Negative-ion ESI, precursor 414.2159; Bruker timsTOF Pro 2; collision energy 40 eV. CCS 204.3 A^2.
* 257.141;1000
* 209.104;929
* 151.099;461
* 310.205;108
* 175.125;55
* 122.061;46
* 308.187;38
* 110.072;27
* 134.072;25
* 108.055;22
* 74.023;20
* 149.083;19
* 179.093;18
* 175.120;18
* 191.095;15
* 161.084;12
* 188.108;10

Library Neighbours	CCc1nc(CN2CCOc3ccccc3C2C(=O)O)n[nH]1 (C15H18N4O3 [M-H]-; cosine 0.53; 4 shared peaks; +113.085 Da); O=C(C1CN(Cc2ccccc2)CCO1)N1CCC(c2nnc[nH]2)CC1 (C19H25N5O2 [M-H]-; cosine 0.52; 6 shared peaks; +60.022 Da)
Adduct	[M+HCOO]-
Neutral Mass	369.2165
Candidate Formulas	C20H27N5O2 (+3.3 ppm), C12H32ClN9S (-3.5 ppm), C16H33ClFN3O3 (-4.7 ppm), C18H37Cl2NO2 (-6.6 ppm); 34 CHNOPSFCl formulas within 10 ppm
Formula	C20H27N5O2
Precursor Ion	C21H28N5O4-
Groups	amide, secondary amine, benzene ring
Smiles	Cc1nc2n(n1)CC(NCc1ccccc1OCC(=O)NCC1CC1)CC2
